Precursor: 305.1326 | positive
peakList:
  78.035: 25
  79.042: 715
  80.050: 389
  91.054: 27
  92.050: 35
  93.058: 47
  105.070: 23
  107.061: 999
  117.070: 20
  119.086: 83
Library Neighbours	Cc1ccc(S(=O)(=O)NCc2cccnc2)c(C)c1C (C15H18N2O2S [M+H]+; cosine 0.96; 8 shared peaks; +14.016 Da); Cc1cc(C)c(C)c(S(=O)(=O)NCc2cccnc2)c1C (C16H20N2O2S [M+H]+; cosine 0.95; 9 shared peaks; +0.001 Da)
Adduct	[M+H]+
Candidate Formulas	C24H16 (+0.4 ppm), C8H22ClFN6OS (+1.6 ppm), C16H20N2O2S (+2.5 ppm), C13H24ClF3S (+4.6 ppm), C10H22F2N2O4S (-5.0 ppm); 42 CHNOPSFCl formulas within 10 ppm
Formula	C16H20N2O2S
Precursor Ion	C16H21N2O2S+
Fragments	119.086 C9H11+; 107.061 C6H7N2+; 93.058 C6H7N+; 92.050 C6H6N+; 80.050 C5H6N+; 79.042 C5H5N+
Smiles	Cc1cc(S(=O)(=O)NCc2cccnc2)c(C)c(C)c1C
Instrument	Bruker timsTOF Pro 2
Collision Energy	60 eV
Ccs	177.7
